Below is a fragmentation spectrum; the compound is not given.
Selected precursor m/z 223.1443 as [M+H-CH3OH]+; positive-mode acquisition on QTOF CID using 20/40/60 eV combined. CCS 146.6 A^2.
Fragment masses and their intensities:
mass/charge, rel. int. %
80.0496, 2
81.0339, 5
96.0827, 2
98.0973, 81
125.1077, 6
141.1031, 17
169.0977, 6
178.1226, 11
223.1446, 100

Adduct [M+H-CH3OH]+ -> M = 223.1443 + 31.0189 = 254.1632 Da
Note: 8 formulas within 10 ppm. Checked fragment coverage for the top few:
C13H22N2O3 +0.8 ppm, 36%
C10H23FN2O4 -3.7 ppm, 0%
C8H23ClN6O +4.1 ppm, 0%
C7H23N6O2P +4.8 ppm, 8%
Note: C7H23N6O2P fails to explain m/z 125.1077, but C13H22N2O3 accounts for it as C7H13N2+.
C13H22N2O3 accounts for the largest share of fragment intensity and is selected (+0.8 ppm, RDBE 4).
Fragment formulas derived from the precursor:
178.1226 C11H16NO+, loss of formamide (or NH3 + CO) (CH3NO)
169.0977 C8H13N2O2+, loss of C4H6
141.1031 C7H13N2O+, loss of C5H6O
125.1077 C7H13N2+, loss of C5H6O2
98.0973 C6H12N+, loss of C6H7NO2
81.0339 C5H5O+, loss of C7H14N2O
Fragment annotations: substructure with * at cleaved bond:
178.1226 *C(C(=O)N1CCC(C)CC1*)C1CC1
169.0977 *C(=O)N1CCC(C)CC1C(N)=O
141.1031 *N1CCC(C)CC1C(N)=O
98.0973 *C1CC(C)CCN1*
The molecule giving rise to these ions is C(OC)(C(=O)N1CCC(C)CC1C(N)=O)C1CC1 (C13H22N2O3).
